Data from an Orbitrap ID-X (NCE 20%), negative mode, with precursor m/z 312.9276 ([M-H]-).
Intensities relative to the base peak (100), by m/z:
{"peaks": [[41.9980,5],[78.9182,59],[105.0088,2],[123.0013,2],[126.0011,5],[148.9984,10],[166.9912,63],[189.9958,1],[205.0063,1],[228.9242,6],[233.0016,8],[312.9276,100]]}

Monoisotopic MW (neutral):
313.9361
Q: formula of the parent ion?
C10H6BrN2O3S-
Formula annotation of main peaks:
233.0016 C10H5N2O3S-; 228.9242 C6H2BrN2O3-; 166.9912 C6H3N2O2S-; 148.9984 C6HN2O3-; 126.0011 C5H4NOS-; 78.9182 Br-; 41.9980 CNO-
Formula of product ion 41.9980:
CNO-
Which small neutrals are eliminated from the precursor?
BrH (hydrogen bromide) to 233.0016
Characteristic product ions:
78.9182 = bromide; 41.9980 = cyanate
Give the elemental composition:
C10H7BrN2O3S
How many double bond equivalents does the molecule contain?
8
Notes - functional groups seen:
amide; furan; thiophene; aryl bromide
In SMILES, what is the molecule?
N(NC(=O)c1ccc(Br)o1)C(=O)c1cccs1
